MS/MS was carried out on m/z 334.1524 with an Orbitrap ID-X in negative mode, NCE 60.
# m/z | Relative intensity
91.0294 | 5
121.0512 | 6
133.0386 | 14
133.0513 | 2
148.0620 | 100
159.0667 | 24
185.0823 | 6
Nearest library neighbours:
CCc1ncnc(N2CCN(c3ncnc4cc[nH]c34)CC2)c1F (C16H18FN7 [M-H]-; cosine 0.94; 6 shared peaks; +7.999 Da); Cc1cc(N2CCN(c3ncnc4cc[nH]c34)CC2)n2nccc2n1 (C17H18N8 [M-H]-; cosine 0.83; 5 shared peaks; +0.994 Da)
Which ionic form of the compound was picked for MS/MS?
[M-H]-
Formulas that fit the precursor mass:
C12H22FN5O5 (-2.4 ppm), C8H18F5N9 (-2.6 ppm), C16H17N9 (-3.0 ppm), C11H25F3N3O3P (+3.3 ppm), C14H26ClN3O4 (-4.5 ppm); 17 CHNOPSFCl formulas within 5 ppm
Best-fit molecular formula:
C16H17N9
Translate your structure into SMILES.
Cn1cnc2c(N3CCN(c4ncnc5cc[nH]c45)CC3)ncnc21
